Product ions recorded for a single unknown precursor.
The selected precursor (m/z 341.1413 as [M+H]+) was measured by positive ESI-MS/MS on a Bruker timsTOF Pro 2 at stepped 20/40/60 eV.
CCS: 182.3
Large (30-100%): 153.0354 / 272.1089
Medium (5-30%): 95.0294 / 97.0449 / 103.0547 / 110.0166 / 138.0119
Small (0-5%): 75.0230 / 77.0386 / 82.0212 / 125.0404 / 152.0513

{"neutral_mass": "340.1336", "precursor_ion": "C18H18FN4O2+", "fragments": "272.1089 C16H15FNO2+, 153.0354 C8H6FO2+, 103.0547 C8H7+, 97.0449 C6H6F+, 95.0294 C6H4F+, 77.0386 C6H5+", "diagnostic_ions": "77.0386 = phenyl", "formula": "C18H17FN4O2", "rdbe": "12", "groups": "amide, methoxy, benzene ring, aryl fluoride", "smiles": "COc1ccc(F)cc1C(=O)NC(Cn1cncn1)c1ccccc1"}
